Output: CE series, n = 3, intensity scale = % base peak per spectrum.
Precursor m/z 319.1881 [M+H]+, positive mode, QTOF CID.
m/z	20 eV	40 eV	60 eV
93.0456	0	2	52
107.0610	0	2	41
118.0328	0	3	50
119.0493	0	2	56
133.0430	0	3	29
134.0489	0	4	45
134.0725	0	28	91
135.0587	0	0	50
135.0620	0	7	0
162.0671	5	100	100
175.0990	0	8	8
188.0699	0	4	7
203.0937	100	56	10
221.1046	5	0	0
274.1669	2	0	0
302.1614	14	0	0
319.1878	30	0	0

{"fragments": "302.1614 C15H20N5O2+, 203.0937 C10H11N4O+, 107.0610 C6H7N2+, 93.0456 C5H5N2+", "formula": "C15H22N6O2", "smiles": "Cn1nc(C)c(C(=O)N(CC(N)=O)C(C)C)c1-n1ccnc1C"}
